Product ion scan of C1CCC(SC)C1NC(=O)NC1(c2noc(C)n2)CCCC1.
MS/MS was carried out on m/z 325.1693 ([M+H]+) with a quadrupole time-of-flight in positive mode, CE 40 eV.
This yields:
65.039 (21), 67.055 (387), 82.066 (31), 84.081 (271), 92.051 (25), 109.077 (999), 115.058 (476), 132.085 (171), 151.087 (747)
Collision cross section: 177.0
